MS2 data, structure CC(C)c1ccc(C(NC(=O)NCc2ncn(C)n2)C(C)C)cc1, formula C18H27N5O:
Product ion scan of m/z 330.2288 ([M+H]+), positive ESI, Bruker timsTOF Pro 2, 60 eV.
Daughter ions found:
Big peaks, over 30%: 91.055 [C7H7+] 96.056 [C4H6N3+] 105.071 [C8H9+]
Mid-size peaks, 5 to 30%: 69.045 117.071 [C9H9+] 118.078 [C9H10+] 133.102 [C10H13+]
Small peaks, up to 5%: 77.039 [C6H5+] 79.054 [C6H7+] 103.055 [C8H7+] 113.083 [C4H9N4+] 131.086 [C10H11+]
CCS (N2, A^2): 185.7
